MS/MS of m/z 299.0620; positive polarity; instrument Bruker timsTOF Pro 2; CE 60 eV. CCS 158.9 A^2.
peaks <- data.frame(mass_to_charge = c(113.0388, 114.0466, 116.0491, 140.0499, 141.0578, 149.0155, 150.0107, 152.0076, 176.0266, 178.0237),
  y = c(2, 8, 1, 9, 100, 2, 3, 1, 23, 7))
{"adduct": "[M+H]+", "formula": "C13H15ClN2O2S", "smiles": "CS(=O)(=O)CCNCc1ccc(Cl)c2cccnc12"}
